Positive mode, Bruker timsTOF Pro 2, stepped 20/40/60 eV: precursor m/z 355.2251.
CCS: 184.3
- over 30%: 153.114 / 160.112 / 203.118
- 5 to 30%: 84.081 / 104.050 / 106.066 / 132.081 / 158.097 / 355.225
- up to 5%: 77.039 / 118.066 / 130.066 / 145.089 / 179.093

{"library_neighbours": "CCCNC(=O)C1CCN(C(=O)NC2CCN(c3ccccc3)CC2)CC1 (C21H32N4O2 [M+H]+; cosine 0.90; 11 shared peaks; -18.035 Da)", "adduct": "[M+H]+", "neutral_mass": "354.2168", "candidate_formulas": "C19H26N6O (+2.9 ppm), C18H30N2O5 (+6.6 ppm), C12H31N6O4P (+9.6 ppm); 34 CHNOPSFCl formulas within 10 ppm", "formula": "C19H26N6O", "fragments": "203.118 C12H15N2O+, 160.112 C11H14N+, 153.114 C7H13N4+", "diagnostic_ions": "84.081 = tetrahydropyridinium (piperidine type), 77.039 = phenyl", "groups": "aniline nitrogen, urea, benzene ring, piperidine", "name": "N-(1-phenylpiperidin-4-yl)-3-(1H-1,2,4-triazol-1-yl)piperidine-1-carboxamide", "smiles": "O=C(NC1CCN(c2ccccc2)CC1)N1CCCC(n2cncn2)C1"}
